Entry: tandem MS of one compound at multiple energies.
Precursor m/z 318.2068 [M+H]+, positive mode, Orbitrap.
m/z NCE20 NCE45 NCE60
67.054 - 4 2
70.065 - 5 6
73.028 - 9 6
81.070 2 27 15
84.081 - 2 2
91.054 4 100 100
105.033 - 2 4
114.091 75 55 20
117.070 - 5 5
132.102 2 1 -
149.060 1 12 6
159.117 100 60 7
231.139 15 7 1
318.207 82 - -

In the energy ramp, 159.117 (C12H15+) starts as the base peak and 91.054 (C7H7+) ends as it.
{"fragments": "231.139 C15H19O2+, 159.117 C12H15+, 149.060 C9H9O2+, 114.091 C6H12NO+, 91.054 C7H7+, 81.070 C6H9+", "formula": "C19H27NO3", "class": "Organoheterocyclic compounds > Oxazinanes > Morpholines", "smiles": "O=C(OCCN1CCOCC1)C1(c2ccccc2)CCCCC1"}
